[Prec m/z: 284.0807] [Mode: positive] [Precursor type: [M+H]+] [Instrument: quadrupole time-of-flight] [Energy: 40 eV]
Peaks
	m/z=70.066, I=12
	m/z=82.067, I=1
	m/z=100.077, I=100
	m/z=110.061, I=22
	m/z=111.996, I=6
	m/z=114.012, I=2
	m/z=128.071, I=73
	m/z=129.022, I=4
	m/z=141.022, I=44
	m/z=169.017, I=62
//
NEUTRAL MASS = 283.0724
PRECURSOR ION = C12H15ClN3O3+
FRAGMENTS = 169.017 C7H6ClN2O+, 141.022 C6H6ClN2+, 129.022 C5H6ClN2+, 128.071 C6H10NO2+, 111.996 C5H3ClN+, 110.061 C6H8NO+, 100.077 C5H10NO+, 70.066 C4H8N+
DIAGNOSTIC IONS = 70.066 = pyrrolinium (proline/pyrrolidine immonium)
FORMULA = C12H14ClN3O3
RDBE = 7
GROUPS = carboxylic acid, amide, tertiary amine, pyridine, pyrrolidine, aryl chloride
SMILES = O=C(CN1CCCC1C(=O)O)Nc1ccc(Cl)cn1
